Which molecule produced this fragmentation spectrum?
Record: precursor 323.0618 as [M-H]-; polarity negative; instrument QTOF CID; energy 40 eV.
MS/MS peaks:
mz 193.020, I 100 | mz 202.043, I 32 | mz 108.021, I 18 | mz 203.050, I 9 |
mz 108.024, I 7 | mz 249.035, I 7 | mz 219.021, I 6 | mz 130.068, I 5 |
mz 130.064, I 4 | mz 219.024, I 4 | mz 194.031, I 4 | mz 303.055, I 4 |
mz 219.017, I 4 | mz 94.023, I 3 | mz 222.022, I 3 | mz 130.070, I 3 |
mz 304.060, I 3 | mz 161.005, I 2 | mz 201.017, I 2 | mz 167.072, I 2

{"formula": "C13H13FN4O3S", "smiles": "O=C(Nc1cn[nH]c1)c1ccc(F)c(S(=O)(=O)NC2CC2)c1"}
